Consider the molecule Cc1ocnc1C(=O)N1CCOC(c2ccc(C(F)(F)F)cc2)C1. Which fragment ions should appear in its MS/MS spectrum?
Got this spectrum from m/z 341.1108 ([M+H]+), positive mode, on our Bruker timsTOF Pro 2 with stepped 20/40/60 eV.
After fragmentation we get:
109.0416 8
110.0245 100
128.0631 4
130.0664 5
133.0459 4
153.0670 70
154.0508 12
159.0426 8
165.0523 9
166.0492 3
177.0525 12
185.0583 4
197.0578 4
212.0697 4
214.0847 66
341.1116 56
